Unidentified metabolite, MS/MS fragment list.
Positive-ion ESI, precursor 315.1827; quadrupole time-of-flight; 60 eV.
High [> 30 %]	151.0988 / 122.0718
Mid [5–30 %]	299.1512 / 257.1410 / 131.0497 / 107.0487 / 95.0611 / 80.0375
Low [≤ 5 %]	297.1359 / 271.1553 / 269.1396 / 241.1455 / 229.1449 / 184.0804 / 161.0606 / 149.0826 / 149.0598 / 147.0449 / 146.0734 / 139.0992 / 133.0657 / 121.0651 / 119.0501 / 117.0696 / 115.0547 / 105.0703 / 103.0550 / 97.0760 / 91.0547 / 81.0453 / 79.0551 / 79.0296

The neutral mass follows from [M+H]+ as 315.1827 - 1.0073 = 314.1754 Da.
For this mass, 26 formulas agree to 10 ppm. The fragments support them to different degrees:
C14H23FN4O3 0.0 ppm, 84%
C10H22N10S +1.5 ppm, 86%
C17H22N4O2 +3.7 ppm, 96%
C12H23ClN8 +6.4 ppm, 90%
C10H19FN10O +8.6 ppm, 96%
Equal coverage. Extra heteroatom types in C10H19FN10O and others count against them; C17H22N4O2 stands (+3.7 ppm, RDBE 9).
Subformula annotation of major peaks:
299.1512 C16H19N4O2+, loss of CH4
257.1410 C14H17N4O+, loss of C3H6O
151.0988 C7H11N4+, loss of C10H12O2
131.0497 C9H7O+, loss of C8H16N4O
122.0718 C6H8N3+, loss of C11H15NO2
107.0487 C7H7O+, loss of C10H16N4O; hydroxybenzyl
80.0375 C4H4N2+, loss of C13H19N2O2
Substructures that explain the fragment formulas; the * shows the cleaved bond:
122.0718 *c1ccnc(N(C)C)n1
80.0375 *c1ccnc(*)n1
Our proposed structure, COc1cc2c(cc1OC)CN(c1ccnc(N(C)C)n1)CC2, matches the formula C17H22N4O2.
